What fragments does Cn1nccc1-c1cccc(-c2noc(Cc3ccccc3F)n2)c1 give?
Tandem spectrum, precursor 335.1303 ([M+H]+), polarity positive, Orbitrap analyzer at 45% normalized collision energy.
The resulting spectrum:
(109.0444,100%) [C7H6F+] / (199.0977,70%) [C11H11N4+] / (200.0817,11%) / (184.0872,8%) / (335.1304,5%) [C19H16FN4O+] / (172.0867,4%)
(184.0732,4%) / (157.0757,3%) [C10H9N2+] / (165.1131,3%) / (131.0601,3%) [C8H7N2+] / (182.0713,2%) / (155.0602,2%) [C10H7N2+]
